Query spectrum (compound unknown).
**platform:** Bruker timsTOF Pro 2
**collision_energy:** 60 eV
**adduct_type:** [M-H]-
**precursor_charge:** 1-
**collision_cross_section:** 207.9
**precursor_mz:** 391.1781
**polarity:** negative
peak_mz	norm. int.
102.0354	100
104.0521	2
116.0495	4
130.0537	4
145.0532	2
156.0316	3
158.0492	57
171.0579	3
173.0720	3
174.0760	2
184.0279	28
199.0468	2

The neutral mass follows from [M-H]- as 391.1781 + 1.0073 = 392.1854 Da.
Neutral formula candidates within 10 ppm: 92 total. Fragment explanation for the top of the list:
C17H27F3N4OS -1.0 ppm, 99%
C22H24N4O3 +1.4 ppm, 98%
C19H25FN4O4 -1.5 ppm, 100%
C12H22F2N10O3 +2.4 ppm, 99%
C20H29N2O4P -2.8 ppm, 99%
Equal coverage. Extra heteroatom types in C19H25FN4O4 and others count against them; C22H24N4O3 stands (+1.4 ppm, RDBE 13).
Diagnostic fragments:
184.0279 C10H4N2O2-, loss of C12H19N2O
173.0720 C10H9N2O-, loss of C12H14N2O2
171.0579 C10H7N2O-, loss of C12H16N2O2
158.0492 C9H6N2O-, loss of C13H17N2O2
156.0316 C9H4N2O-, loss of C13H19N2O2
130.0537 C8H6N2-, loss of C14H17N2O3
116.0495 C8H6N-, loss of C14H17N3O3
102.0354 C7H4N-, loss of C15H19N3O3
Substructures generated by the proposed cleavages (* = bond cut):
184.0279 *C(=O)Cc1nn(*)c(=O)c2ccccc12
173.0720 *Cc1nn(C)c(=O)c2ccccc12
171.0579 *Cc1nn(C)c(=O)c2ccccc12
158.0492 *c1nn(C)c(=O)c2ccccc12
Spectrum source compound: c1cc(CN2CCOCC2)ccc1NC(=O)Cc1nn(C)c(=O)c2ccccc12, C22H24N4O3.
